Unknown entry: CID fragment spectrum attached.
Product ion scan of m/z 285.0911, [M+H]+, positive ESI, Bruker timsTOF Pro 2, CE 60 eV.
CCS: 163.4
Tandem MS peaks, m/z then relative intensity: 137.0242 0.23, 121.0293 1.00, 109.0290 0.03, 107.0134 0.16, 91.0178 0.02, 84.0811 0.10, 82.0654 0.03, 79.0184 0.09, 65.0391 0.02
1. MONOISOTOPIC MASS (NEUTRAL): 284.0831
2. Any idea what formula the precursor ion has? C12H17N2O4S+
3. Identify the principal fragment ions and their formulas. 121.0293 C7H5O2+, 107.0134 C6H3O2+, 84.0811 C5H10N+, 82.0654 C5H8N+, 79.0184 C5H3O+
4. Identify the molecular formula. C12H16N2O4S
5. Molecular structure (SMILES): CC1C(N)CCN1S(=O)(=O)c1ccc2c(c1)OCO2
6. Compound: 1-(1,3-dioxaindane-5-sulfonyl)-2-methylpyrrolidin-3-amine
